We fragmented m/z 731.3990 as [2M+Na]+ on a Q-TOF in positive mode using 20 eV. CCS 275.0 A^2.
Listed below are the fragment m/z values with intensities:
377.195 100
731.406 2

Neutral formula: C20H26N4O2
For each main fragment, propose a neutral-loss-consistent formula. 377.195 C20H26N4NaO2+
